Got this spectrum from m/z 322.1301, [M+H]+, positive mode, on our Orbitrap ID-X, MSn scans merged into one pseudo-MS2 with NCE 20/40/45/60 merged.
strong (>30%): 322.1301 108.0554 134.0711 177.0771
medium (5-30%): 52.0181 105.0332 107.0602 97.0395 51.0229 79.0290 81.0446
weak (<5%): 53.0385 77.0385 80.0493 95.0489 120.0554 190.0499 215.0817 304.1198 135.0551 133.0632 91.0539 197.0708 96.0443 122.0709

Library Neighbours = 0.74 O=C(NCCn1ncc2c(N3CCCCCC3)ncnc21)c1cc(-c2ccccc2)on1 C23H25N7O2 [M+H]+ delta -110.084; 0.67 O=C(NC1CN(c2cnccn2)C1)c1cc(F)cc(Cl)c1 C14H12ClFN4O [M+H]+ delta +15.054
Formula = C17H15N5O2
Precursor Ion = C17H16N5O2+
Fragments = 177.0771 C8H9N4O+; 134.0711 C7H8N3+; 108.0554 C5H6N3+
Diagnostic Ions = 77.0385 = phenyl
Groups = amide, benzene ring
Smiles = O=C(NC1CN(c2cnccn2)C1)c1cc(-c2ccccc2)on1
